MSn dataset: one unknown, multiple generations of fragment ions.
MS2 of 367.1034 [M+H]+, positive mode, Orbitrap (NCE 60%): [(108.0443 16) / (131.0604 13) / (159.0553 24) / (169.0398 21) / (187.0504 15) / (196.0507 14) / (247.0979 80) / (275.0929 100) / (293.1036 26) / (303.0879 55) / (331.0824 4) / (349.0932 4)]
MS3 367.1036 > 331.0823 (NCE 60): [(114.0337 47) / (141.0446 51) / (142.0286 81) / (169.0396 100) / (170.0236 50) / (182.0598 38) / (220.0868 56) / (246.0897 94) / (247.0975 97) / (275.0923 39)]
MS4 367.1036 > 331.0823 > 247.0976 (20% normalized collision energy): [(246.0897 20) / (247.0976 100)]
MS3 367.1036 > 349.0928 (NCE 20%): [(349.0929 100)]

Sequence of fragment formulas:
C18H15N4O5+ -(H4O2)-> C18H11N4O3+ -(C3O3)-> C15H11N4+
C18H15N4O5+ -(H2O)-> C18H13N4O4+
Formula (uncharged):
C18H14N4O5
SMILES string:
N(c1ccc(O)c(C(=O)O)c1)c1ccnc(Nc2cccc(C(=O)O)c2)n1
Q: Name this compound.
5-))2-(3-Carboxyanilino)pyrimidin-4-yl(amino(-2-hydroxybenzoic acid
